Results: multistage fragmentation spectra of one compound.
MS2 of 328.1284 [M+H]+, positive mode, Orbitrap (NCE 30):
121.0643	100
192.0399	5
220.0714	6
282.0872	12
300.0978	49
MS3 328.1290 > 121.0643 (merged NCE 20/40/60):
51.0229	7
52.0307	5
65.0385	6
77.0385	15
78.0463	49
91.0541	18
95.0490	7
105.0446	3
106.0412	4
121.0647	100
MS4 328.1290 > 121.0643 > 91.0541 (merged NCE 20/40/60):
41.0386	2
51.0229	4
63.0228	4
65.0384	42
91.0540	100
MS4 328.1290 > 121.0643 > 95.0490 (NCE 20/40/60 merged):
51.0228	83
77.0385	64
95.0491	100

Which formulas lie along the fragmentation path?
C17H18N3O4+ -(C9H9N3O3)-> C8H9O+ -(CH2O)-> C7H7+
C17H18N3O4+ -(C9H9N3O3)-> C8H9O+ -(C2H2)-> C6H7O+
Which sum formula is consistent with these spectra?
C17H17N3O4
Which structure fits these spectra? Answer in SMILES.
CCOC(=O)c1c[nH]c2c(cnn2Cc2ccc(OC)cc2)c1=O
